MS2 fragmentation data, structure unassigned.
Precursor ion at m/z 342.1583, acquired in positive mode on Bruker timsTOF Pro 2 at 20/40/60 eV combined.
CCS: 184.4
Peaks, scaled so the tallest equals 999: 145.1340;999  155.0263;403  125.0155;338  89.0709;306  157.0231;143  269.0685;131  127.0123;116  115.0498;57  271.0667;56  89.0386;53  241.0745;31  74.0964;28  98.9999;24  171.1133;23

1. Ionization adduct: [M+H]+
2. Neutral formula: C16H24ClN3O3
3. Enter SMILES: C(C)(NC(=O)NCc1ccc(Cl)cc1OC)C(=O)NC(C)(C)C
